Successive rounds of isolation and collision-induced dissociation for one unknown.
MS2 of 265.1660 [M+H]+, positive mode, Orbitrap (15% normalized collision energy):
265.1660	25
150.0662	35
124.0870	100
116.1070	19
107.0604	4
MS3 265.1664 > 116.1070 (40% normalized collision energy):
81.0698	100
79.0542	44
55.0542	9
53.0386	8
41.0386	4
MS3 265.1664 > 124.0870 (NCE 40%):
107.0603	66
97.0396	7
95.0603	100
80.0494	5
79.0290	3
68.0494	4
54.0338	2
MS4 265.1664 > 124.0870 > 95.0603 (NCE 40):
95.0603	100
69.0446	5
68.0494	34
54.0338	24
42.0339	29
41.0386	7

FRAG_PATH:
C13H21N4O2+ -(C7H7N3O)-> C6H14NO+
C13H21N4O2+ -(C7H11NO2)-> C6H10N3+ -(CH3N)-> C5H7N2+
FORMULA	C13H20N4O2
SMILES	C1CC(NC(=O)NCCc2cnccn2)CCC1O
